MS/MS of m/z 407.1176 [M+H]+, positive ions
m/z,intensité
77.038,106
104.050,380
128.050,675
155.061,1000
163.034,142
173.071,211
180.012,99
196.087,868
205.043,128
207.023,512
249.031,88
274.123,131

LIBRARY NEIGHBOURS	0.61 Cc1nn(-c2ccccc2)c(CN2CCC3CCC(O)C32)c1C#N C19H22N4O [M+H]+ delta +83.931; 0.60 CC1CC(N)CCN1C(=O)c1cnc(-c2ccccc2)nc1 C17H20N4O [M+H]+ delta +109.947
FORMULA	C21H18N4O3S
FRAGMENTS	249.031 C11H9N2O3S+; 205.043 C10H9N2OS+; 163.034 C8H7N2S+; 155.061 C10H7N2+; 77.038 C6H5+
DIAGNOSTIC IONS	77.038 = phenyl
SMILES	CCOC(=O)c1sc2nc(C)nc(Oc3cnc(-c4ccccc4)nc3)c2c1C
NAME	ethyl 2,5-dimethyl-4-[(2-phenylpyrimidin-5-yl)oxy]thieno[2,3-d]pyrimidine-6-carboxylate
INSTRUMENT	Bruker timsTOF Pro 2
COLLISION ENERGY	60 eV
CCS	206.2
